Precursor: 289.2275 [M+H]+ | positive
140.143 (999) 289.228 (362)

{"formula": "C18H28N2O", "class": "Organic acids and derivatives > Carboxylic acids and derivatives > Amino acids, peptides, and analogues", "smiles": "CCCCN1CCCCC1C(=O)Nc1c(C)cccc1C", "name": "Levobupivacaine", "instrument": "Orbitrap ID-X", "collision_energy": "20% (normalized)"}
